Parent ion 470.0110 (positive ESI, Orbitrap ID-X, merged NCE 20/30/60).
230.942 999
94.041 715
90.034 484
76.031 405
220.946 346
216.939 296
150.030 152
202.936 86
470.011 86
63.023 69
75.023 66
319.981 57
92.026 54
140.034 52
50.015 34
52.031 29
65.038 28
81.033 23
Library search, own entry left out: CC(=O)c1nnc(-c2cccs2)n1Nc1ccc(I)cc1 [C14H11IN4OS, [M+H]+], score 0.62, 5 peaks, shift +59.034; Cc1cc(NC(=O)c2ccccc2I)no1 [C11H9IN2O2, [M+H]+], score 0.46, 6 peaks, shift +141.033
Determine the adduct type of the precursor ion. [M]+
Formula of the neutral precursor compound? C19H13IN5O2+
What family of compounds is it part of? Organoheterocyclic compounds > Azoles > Tetrazoles
Any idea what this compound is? Iodonitrotetrazolium
Structure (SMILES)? O=[N+]([O-])c1ccc(-[n+]2nc(-c3ccccc3)nn2-c2ccc(I)cc2)cc1
